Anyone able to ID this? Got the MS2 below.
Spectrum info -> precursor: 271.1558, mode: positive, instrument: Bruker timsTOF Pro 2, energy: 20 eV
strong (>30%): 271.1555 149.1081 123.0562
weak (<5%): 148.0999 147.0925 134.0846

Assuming [M+H]+, what neutral mass results? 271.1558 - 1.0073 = 270.1485 Da.
Within 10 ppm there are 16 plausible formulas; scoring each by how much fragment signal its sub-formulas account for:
C7H20ClFN8 +0.6 ppm, 100%
C15H18N4O +1.7 ppm, 100%
C12H19FN4O2 -2.5 ppm, 100%
C13H23N2O2P -4.4 ppm, 100%
C14H23ClN2O -5.1 ppm, 98%
Result: C15H18N4O (+1.7 ppm, RDBE 9). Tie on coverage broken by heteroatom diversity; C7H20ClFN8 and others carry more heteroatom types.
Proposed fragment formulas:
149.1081 C9H13N2+, loss of C6H6N2O
148.0999 C9H12N2+, loss of C6H7N2O
147.0925 C9H11N2+, loss of C6H8N2O
123.0562 C6H7N2O+, loss of C9H12N2
Possible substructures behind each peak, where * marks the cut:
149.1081 *N1CCN(C)c2ccccc21
148.0999 *N1CCN(C)c2ccccc21
147.0925 *N1CCN(C)c2ccccc21
123.0562 *C(=O)c1c[nH]c(CC)n1
What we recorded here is 1-(2-ethyl-1H-imidazole-4-carbonyl)-4-methyl-1,2,3,4-tetrahydroquinoxaline, with formula C15H18N4O and SMILES CCc1nc(C(=O)N2CCN(C)c3ccccc32)c[nH]1.
